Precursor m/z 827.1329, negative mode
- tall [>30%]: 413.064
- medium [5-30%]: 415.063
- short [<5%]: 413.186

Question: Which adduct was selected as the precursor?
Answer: [2M-H]-
Question: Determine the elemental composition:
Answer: C20H18N2O4S2
Question: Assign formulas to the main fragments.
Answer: 413.064 C20H17N2O4S2-
Question: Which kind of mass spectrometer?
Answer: Bruker timsTOF Pro 2
Question: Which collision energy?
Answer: 20 eV
Question: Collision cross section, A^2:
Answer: 274.2
